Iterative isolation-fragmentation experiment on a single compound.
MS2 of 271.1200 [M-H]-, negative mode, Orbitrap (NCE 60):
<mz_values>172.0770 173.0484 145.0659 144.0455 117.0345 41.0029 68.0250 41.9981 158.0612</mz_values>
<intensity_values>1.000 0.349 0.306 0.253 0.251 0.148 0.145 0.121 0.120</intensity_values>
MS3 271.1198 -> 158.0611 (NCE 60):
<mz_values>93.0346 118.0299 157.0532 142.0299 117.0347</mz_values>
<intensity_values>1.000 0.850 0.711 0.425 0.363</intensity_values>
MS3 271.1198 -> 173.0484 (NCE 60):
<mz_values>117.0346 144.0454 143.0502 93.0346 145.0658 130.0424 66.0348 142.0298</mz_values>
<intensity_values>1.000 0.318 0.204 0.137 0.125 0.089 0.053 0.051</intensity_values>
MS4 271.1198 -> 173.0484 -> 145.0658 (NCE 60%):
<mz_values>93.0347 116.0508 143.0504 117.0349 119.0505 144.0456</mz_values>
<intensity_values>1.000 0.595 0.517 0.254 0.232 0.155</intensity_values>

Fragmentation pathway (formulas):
C14H15N4O2- -(C4H7N3O)-> C10H8NO-
C14H15N4O2- -(C4H8N3)-> C10H7NO2-
FORMULA	C14H16N4O2
SMILES	COc1ccc(C2CCN(C(=O)c3cn[nH]n3)C2)cc1
